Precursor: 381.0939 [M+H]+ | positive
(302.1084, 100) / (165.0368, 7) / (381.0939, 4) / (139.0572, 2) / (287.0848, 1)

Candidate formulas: C17H20N2O4S2 (+0.5 ppm), C14H16ClF3N4O3 (+0.8 ppm), C25H16O2S (-1.3 ppm), C12H12F4N6O4 (+2.7 ppm), C11H22FO11P (-4.6 ppm); 86 CHNOPSFCl formulas within 5 ppm. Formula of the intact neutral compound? C17H20N2O4S2. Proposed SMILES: O(C)c1ccc(NC(=O)c2csc3c2CCCC3)cc1NS(C)(=O)=O. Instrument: Orbitrap ID-X. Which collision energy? NCE 20.
